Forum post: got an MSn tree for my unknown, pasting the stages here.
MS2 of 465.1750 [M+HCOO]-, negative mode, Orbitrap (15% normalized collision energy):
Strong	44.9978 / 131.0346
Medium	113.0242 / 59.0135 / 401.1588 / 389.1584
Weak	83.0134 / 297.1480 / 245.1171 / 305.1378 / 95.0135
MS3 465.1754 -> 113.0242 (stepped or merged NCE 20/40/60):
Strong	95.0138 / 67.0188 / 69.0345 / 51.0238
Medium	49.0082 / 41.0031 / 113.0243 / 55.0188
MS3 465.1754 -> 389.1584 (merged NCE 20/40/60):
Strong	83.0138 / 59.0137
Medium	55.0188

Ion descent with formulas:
C23H29O10- -(C18H24O7)-> C5H5O3-
C23H29O10- -(C2H4O3)-> C21H25O7-
Question: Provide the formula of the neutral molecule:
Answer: C22H28O8
Question: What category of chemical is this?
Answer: Lipids and lipid-like molecules > Prenol lipids
Question: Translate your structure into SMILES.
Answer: C=C1C(=O)OC2C=C(C)C(OC(C)=O)CC=C(C)CC(OC(=O)C(=CCO)CO)C12
